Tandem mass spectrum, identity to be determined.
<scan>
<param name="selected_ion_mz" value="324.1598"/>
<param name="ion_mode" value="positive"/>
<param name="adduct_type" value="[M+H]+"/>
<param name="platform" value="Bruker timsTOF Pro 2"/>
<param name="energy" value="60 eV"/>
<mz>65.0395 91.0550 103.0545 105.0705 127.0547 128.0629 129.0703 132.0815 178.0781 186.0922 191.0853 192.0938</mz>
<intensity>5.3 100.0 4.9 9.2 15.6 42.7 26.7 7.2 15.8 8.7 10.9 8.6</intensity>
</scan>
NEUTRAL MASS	323.1521
FORMULA	C20H21NO3
GROUPS	carboxylic acid, amide, benzene ring
SMILES	O=C(O)CCC(=O)N1CCc2ccccc2C1Cc1ccccc1
